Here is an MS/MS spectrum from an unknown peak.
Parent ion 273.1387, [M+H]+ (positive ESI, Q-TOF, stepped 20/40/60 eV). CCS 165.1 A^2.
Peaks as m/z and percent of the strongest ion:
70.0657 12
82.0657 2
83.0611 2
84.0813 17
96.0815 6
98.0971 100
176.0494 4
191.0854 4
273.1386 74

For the [M+H]+ case the neutral comes to 273.1387 - 1.0073 = 272.1314 Da.
With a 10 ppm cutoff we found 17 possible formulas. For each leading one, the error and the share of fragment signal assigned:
C19H16N2 +0.3 ppm, 100%
C11H17F5N2 +0.9 ppm, 100%
C9H14F2N8 +1.7 ppm, 100%
C11H20N4O2S +2.7 ppm, 100%
C13H21ClN2O2 +8.3 ppm, 97%
Fragment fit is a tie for C11H20N4O2S and C19H16N2. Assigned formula C11H20N4O2S (+2.7 ppm, RDBE 4).
Fragment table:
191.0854 C7H15N2O2S+, loss of C4H6N2
176.0494 C5H10N3O2S+, loss of C6H11N
98.0971 C6H12N+, loss of C5H9N3O2S
96.0815 C6H10N+, loss of C5H11N3O2S
84.0813 C5H10N+, loss of C6H11N3O2S; tetrahydropyridinium (piperidine type)
70.0657 C4H8N+, loss of C7H13N3O2S
The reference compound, CN1CCCC(N(C)S(=O)(=O)c2cn(C)cn2)C1, has the formula C11H20N4O2S.
This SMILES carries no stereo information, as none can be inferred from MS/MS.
